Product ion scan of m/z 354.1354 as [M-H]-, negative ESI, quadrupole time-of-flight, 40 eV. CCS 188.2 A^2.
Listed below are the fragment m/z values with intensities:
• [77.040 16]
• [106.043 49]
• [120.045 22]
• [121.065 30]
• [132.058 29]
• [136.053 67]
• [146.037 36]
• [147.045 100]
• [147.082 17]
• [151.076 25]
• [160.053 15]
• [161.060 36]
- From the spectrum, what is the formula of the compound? C20H21NO5
- Structure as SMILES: COc1cc(CC2CN(C(=O)c3cccc(C(=O)O)c3)C2)cc(OC)c1
